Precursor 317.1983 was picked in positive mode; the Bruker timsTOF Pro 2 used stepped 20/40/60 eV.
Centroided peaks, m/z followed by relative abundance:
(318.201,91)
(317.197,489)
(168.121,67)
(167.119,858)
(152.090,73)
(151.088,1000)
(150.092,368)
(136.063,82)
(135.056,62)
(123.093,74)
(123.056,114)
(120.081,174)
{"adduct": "[M+H]+", "formula": "C17H24N4O2", "smiles": "c1nc(CNC(=O)c2c(C)n[nH]c2C(C)C)c(C)c(OC)c1C"}
